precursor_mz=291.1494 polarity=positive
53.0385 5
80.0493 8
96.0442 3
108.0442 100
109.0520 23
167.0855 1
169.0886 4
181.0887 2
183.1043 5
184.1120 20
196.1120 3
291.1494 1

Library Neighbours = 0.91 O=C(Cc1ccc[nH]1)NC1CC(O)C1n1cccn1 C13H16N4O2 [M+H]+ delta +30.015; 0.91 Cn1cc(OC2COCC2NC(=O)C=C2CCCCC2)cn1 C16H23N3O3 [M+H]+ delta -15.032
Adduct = [M+H]+
Candidate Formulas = C19H18N2O (+0.7 ppm), C9H16F2N8O (+2.1 ppm), C17H23O2P (-5.0 ppm); 10 CHNOPSFCl formulas within 5 ppm
Formula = C19H18N2O
Fragments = 184.1120 C13H14N+, 183.1043 C13H13N+, 109.0520 C6H7NO+, 108.0442 C6H6NO+, 80.0493 C5H6N+
Smiles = Cc1ccc(-c2ccccc2)cc1NCc1ccc(=O)[nH]c1
Instrument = Orbitrap ID-X
Collision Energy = 45% (normalized)
